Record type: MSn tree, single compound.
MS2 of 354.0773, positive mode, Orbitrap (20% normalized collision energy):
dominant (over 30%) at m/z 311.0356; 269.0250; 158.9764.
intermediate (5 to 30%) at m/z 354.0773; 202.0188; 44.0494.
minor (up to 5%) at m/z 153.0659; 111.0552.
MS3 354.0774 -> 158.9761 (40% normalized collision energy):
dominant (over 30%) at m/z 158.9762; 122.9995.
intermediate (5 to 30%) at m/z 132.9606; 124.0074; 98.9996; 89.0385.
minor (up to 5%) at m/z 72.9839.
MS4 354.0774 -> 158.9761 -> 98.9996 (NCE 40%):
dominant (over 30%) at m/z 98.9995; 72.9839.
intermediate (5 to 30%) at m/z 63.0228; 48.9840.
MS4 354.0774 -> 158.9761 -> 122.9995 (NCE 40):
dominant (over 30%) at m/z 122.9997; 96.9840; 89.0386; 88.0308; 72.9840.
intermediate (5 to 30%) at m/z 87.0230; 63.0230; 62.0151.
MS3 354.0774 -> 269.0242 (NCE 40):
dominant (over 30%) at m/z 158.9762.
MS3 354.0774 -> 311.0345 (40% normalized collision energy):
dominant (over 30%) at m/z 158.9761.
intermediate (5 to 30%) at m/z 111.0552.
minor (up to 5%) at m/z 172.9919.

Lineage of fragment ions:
C16H18Cl2N3O2+ -(C9H13N3O2)-> C7H5Cl2+ -(C2HCl)-> C5H4Cl+
C16H18Cl2N3O2+ -(C9H13N3O2)-> C7H5Cl2+ -(ClH)-> C7H4Cl+
C16H18Cl2N3O2+ -(C4H7NO)-> C12H11Cl2N2O+
C16H18Cl2N3O2+ -(C2H5N)-> C14H13Cl2N2O2+
ADDUCT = [M+H]+
FORMULA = C16H17Cl2N3O2
SMILES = CC(N)CC(=O)Nc1ccc(=O)n(Cc2ccc(Cl)c(Cl)c2)c1
